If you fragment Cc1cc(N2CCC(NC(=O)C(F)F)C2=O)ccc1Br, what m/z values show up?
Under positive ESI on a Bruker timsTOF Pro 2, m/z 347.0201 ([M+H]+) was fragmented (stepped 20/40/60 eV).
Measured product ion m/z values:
mz:118.0661 int:13 = C5H9FNO+
mz:119.0737 int:16 = C5H10FNO+
mz:144.0819 int:17
mz:168.9654 int:7
mz:173.0846 int:9
mz:197.9919 int:88
mz:252.0025 int:44
mz:347.0205 int:100 = C13H14BrF2N2O2+
